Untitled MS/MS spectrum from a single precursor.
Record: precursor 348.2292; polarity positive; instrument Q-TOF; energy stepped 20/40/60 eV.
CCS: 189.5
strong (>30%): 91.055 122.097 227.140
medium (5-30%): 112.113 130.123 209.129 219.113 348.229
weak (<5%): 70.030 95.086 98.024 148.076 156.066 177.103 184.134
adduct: [M+H]+
formula: C19H29N3O3
smiles: CC1CN(C(=O)CCNC(=O)N(C)Cc2ccccc2)CC(C)(C)O1
